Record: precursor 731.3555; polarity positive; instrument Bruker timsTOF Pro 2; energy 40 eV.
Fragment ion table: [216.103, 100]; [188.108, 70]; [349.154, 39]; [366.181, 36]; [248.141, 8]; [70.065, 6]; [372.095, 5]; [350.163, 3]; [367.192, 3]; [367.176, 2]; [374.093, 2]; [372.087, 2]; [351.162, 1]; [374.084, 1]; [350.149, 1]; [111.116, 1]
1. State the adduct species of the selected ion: [2M+H]+
2. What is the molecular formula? C21H23N3O3
3. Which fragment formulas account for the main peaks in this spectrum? 366.181 C21H24N3O3+; 349.154 C21H21N2O3+; 248.141 C13H18N3O2+; 216.103 C13H14NO2+; 188.108 C12H14NO+; 70.065 C4H8N+
4. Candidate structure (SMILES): NC(=O)c1ccc(CNC(=O)C2CCCN2C(=O)Cc2ccccc2)cc1
